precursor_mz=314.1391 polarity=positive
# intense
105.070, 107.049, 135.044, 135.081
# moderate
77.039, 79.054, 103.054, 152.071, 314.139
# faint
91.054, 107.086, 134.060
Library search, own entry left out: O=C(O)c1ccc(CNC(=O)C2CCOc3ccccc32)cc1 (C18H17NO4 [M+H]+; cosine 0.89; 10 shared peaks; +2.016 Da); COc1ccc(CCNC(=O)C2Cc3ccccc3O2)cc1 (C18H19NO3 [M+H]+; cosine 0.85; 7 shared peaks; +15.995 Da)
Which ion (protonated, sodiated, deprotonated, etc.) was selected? [M+H]+
Possible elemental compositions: C18H19NO4 (+1.3 ppm), C16H21F2NOS (+2.0 ppm), C13H19F4NO3 (+5.5 ppm); 37 CHNOPSFCl formulas within 10 ppm
What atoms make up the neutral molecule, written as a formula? C18H19NO4
What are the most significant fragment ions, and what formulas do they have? 135.081 C9H11O+; 135.044 C8H7O2+; 105.070 C8H9+
Groups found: carboxylic acid, amide, methoxy, benzene ring
Title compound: 4-{[2-(2-methoxy-5-methylphenyl)acetamido]methyl}benzoic acid
Inferred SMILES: C(=O)(O)c1ccc(CNC(=O)Cc2cc(C)ccc2OC)cc1
Instrument: Bruker timsTOF Pro 2
CE: 20/40/60 eV combined
Collision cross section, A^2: 180.1
